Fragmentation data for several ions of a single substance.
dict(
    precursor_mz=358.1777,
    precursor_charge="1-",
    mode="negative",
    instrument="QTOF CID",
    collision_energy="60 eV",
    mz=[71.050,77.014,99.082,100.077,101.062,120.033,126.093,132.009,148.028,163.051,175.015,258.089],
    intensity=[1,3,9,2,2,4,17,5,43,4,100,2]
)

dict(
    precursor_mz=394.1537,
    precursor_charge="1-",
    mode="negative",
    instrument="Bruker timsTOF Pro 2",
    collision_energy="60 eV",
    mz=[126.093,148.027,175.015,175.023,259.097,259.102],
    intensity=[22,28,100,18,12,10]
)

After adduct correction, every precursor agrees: 359.1850 from 358.1777 as [M-H]-; 359.1843 from 394.1537 as [M+Cl]-.
Which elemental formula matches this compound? C19H25N3O4. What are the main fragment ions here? from the [M+Cl]- precursor, 175.015 C8H3N2O3-; 126.093 C7H12NO-. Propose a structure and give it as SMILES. CCC(C)C(=O)N1CCCC(C(=O)Nc2ccc3c(c2)oc(=O)n3C)C1.
